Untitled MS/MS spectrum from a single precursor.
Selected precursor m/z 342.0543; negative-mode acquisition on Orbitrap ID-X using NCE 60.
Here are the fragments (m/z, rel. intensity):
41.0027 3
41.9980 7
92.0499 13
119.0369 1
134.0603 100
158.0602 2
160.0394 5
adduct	[M-H]-
neutral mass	343.0611
precursor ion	C18H13ClNO4-
fragments	92.0499 C6H6N-, 41.9980 CNO-
diagnostic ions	41.9980 = cyanate
formula	C18H14ClNO4
rdbe	12
groups	lactone; amide; ketone; benzene ring; aryl chloride
smiles	CC(=O)c1ccc(NC(=O)C2Cc3ccc(Cl)cc3C(=O)O2)cc1
